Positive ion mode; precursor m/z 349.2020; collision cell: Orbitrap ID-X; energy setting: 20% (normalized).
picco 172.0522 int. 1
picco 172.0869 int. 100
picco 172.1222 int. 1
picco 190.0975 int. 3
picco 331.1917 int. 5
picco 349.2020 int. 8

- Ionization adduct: [M+H]+
- Assigned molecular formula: C21H24N4O
- Which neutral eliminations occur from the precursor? H2O (water) to 331.1917
- Propose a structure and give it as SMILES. Cn1cc(CNCC2(O)CCCc3ccccc32)c(-c2ccncc2)n1
